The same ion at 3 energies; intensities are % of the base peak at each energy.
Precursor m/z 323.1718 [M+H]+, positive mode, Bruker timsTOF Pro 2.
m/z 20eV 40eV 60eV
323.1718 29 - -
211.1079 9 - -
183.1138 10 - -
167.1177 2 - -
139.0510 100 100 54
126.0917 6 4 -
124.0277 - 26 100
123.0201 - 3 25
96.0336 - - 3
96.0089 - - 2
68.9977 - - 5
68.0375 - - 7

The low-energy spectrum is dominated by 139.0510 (C6H7N2O2+), the high-energy spectrum by 124.0277 (C5H4N2O2+).
{"fragments": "183.1138 C9H15N2O2+, 139.0510 C6H7N2O2+, 124.0277 C5H4N2O2+, 123.0201 C5H3N2O2+", "formula": "C15H22N4O4", "smiles": "CNC(=O)C12CCOCC1CN(C(=O)c1cnn(C)c1OC)C2"}
